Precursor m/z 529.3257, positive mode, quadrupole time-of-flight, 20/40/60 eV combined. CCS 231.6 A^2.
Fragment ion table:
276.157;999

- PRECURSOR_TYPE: [2M+Na]+
- Formula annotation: C14H23NO3
- What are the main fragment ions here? 276.157 C14H23NNaO3+
- What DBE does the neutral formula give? 4
